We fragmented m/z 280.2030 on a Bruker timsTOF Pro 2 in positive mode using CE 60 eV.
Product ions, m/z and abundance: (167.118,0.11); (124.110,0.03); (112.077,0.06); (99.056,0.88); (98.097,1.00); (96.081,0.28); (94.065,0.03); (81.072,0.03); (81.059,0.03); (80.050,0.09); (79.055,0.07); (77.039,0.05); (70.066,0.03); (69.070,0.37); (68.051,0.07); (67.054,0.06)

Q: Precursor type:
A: [M+H]+
Q: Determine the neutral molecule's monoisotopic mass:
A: 279.1947
Q: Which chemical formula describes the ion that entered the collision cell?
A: C15H26N3O2+
Q: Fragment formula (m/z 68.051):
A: C4H6N+
Q: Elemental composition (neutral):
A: C15H25N3O2
Q: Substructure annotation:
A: amide; urea; piperidine
Q: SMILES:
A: C1CNC(=O)N1CC1CCN(C(=O)C2(C)CCC2)CC1
